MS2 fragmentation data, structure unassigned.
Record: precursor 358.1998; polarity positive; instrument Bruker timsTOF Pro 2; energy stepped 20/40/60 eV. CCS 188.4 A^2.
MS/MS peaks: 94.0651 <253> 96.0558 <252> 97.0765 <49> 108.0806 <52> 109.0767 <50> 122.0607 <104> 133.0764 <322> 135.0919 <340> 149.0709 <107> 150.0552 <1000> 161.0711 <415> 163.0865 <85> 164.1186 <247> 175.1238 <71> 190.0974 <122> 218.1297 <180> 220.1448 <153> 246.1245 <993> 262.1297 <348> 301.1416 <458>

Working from [M+H]+: M = 358.1998 - 1.0073 = 357.1925 Da.
Within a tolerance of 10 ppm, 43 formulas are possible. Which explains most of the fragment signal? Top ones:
C12H26F3N7S +0.8 ppm, 70%
C15H28N5O3P -1.3 ppm, 76%
C17H23N7O2 +3.4 ppm, 100%
Record: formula C17H23N7O2; mass accuracy +3.4 ppm; RDBE 10; chosen by fragment support.
Fragment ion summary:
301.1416 C14H17N6O2+, loss of C3H7N
262.1297 C12H16N5O2+, loss of C5H8N2
246.1245 C13H16N3O2+, loss of C4H8N4
161.0711 C9H9N2O+, loss of C8H15N5O
150.0552 C8H8NO2+, loss of C9H16N6
Substructure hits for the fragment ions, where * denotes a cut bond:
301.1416 *C(=O)CC(C(=O)NCc1ncn(C)n1)C(*)c1cnn(C)c1C
262.1297 *C1C(C(=O)NCc2ncn(C)n2)CC(=O)N1C1CC1
246.1245 *C(=O)C1CC(=O)N(C2CC2)C1c1cnn(C)c1C
150.0552 *C(=O)C1CC(=O)N(C2CC2)C1*
Assigned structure n1cn(C)nc1CNC(=O)C1CC(=O)N(C2CC2)C1c1cnn(C)c1C; molecular formula C17H23N7O2.
